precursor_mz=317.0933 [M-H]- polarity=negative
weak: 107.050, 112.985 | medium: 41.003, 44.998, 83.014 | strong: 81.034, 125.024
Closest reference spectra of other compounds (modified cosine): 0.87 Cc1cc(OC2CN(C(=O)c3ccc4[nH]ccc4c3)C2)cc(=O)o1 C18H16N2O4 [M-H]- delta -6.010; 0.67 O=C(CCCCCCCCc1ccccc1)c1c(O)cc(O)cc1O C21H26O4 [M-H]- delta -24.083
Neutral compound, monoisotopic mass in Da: 318.1016
Which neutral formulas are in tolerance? C10H16FN6O3P (+0.1 ppm), C9H23N2O6PS (-2.7 ppm), C15H18F3O2P (+2.9 ppm), C16H15FN2O4 (-3.2 ppm), C8H17ClF2N6O3 (-4.1 ppm); 34 CHNOPSFCl formulas within 5 ppm
Deduce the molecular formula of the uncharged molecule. C16H15FN2O4
Annotate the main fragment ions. 125.024 C6H5O3-; 81.034 C5H5O-; 41.003 C2HO-
Groups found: urea, benzene ring, aryl fluoride
Canonical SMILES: Cc1cc(OC2CN(C(=O)Nc3ccccc3F)C2)cc(=O)o1
Which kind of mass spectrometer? Orbitrap ID-X, MSn scans merged into one pseudo-MS2
Collision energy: merged NCE 15/20/40/60
